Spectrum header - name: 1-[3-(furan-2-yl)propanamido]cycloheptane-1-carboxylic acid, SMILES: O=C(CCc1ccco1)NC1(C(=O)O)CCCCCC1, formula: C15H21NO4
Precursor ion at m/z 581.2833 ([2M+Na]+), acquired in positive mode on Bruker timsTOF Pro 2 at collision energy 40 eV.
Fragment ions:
s 30-100%: 302.137 [C15H21NNaO4+]
m 5-30%: 134.094 [C7H13NNa+], 163.038 [C9H7O3+]
w 0-5%: 162.053 [C7H9NNaO2+]
CCS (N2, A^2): 233.8
